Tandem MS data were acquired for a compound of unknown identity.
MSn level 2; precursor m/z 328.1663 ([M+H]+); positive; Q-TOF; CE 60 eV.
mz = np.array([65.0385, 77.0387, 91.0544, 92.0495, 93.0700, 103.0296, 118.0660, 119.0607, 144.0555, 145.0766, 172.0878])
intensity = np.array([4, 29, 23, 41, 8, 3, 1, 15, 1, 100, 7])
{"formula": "C18H21N3O3", "smiles": "CC(NC(=O)C1CC2(CC(C(=O)O)C2)C1)c1nc2ccccc2[nH]1"}
